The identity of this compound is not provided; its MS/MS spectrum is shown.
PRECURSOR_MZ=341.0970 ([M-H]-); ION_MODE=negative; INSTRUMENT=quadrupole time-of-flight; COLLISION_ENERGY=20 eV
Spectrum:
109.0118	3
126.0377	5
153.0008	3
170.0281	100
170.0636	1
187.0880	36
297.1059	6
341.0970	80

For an [M-H]- ion, the uncharged species has mass 341.0970 + 1.0073 = 342.1043 Da.
Only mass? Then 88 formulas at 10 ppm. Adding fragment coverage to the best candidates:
C18H18N2O3S +1.4 ppm, 100%
C15H19FN2O4S -2.0 ppm, 100%
C16H23O4PS -3.5 ppm, 100%
The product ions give C18H18N2O3S and C16H23O4PS the same support; formula: C18H18N2O3S (+1.4 ppm, RDBE 11).
Reading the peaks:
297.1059 C17H17N2OS-, loss of carbon dioxide (CO2)
187.0880 C11H11N2O-, loss of C7H6O2S
170.0281 C7H8NO2S-, loss of C11H9NO
153.0008 C7H5O2S-, loss of C11H12N2O
126.0377 C6H8NS-, loss of C12H9NO3
Matched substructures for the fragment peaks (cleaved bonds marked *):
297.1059 *CC(NC(=O)Cc1c[nH]c2c(C)cccc12)c1cccs1
187.0880 *NC(=O)Cc1c[nH]c2c(C)cccc12
170.0281 *NC(CC(=O)O)c1cccs1
153.0008 *C(CC(=O)O)c1cccs1
In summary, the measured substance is Cc1cccc2c(CC(=O)NC(CC(=O)O)c3cccs3)c[nH]c12, of composition C18H18N2O3S.
